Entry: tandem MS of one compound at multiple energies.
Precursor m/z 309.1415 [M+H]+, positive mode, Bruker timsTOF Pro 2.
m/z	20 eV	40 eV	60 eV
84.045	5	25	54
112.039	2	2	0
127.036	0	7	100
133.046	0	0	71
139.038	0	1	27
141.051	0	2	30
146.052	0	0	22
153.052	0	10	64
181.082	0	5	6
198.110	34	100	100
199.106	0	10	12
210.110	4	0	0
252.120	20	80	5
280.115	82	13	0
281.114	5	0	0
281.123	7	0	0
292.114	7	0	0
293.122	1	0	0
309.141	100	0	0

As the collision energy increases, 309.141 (C16H19F2N2O2+) gives way to 127.036 (C7H5F2+) as the dominant ion.
Fragments: 280.115 C15H16F2NO2+, 252.120 C14H16F2NO+, 198.110 C11H14F2N+, 153.052 C9H7F2+, 146.052 C10H7F+, 141.051 C8H7F2+, 139.038 C8H5F2+, 127.036 C7H5F2+
Formula: C16H18F2N2O2
Smiles: O=C1CC(C(=O)N2CCC(c3cccc(F)c3F)CC2)CN1
